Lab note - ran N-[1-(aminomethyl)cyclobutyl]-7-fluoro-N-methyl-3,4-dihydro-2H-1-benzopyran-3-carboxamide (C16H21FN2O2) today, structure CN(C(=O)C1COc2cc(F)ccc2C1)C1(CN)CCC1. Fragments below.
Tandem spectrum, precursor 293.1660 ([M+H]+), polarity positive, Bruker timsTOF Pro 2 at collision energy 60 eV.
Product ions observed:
77.0397	26
84.0820	12	C5H10N+
95.0305	4	C6H4F+
97.0454	4	C6H6F+
102.0477	3
103.0551	100
109.0458	3	C7H6F+
123.0615	49	C8H8F+
133.0458	2	C9H6F+
151.0562	14	C9H8FO+
CCS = 166.5
